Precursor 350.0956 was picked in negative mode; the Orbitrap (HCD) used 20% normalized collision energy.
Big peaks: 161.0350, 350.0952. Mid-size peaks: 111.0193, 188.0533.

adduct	[M-H]-
formula	C19H17N3O2S
precursor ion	C19H16N3O2S-
fragments	188.0533 C11H10NS-, 161.0350 C8H5N2O2-
smiles	NC(=O)c1cccc(NC(=O)c2c(-n3cccc3)sc3c2CCC3)c1
